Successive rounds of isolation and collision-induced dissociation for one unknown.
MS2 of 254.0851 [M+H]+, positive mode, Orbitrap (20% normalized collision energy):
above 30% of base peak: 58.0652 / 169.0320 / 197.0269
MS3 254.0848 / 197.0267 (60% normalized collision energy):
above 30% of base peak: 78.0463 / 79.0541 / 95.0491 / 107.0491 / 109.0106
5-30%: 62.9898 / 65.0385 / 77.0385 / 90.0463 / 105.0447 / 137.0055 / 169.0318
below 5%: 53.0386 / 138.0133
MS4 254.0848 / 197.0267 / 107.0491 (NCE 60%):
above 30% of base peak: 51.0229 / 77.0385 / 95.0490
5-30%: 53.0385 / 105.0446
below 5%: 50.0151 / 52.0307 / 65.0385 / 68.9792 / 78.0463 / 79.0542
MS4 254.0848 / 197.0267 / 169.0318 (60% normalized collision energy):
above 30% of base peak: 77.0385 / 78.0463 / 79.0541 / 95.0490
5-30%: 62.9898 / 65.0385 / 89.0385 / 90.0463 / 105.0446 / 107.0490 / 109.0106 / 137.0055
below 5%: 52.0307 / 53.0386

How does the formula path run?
C12H16NO3S+, minus C3H7N gives C9H9O3S+, minus CO gives C8H9O2S+
Which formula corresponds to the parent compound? C12H15NO3S
Any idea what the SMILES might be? CS(=O)(=O)c1ccccc1CC(=O)NC1CC1
